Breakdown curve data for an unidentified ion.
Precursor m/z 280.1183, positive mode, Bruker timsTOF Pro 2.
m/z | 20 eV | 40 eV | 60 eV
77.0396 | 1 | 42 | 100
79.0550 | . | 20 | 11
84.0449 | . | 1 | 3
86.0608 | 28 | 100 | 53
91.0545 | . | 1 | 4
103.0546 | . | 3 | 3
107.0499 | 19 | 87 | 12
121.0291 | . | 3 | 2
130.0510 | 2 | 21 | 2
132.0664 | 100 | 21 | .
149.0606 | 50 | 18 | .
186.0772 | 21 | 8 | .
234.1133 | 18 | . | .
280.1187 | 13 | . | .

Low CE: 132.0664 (C5H10NO3+) most intense. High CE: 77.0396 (C6H5+) most intense.
How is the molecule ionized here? [M+H]+
Major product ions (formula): 234.1133 C13H16NO3+; 186.0772 C8H12NO4+; 149.0606 C9H9O2+; 132.0664 C5H10NO3+; 130.0510 C5H8NO3+; 107.0499 C7H7O+; 86.0608 C4H8NO+; 79.0550 C6H7+
What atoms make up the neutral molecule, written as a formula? C14H17NO5
SMILES: O=C(O)C1COCCN1C(=O)CCOc1ccccc1
Identified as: 4-(3-phenoxypropanoyl)morpholine-3-carboxylic acid
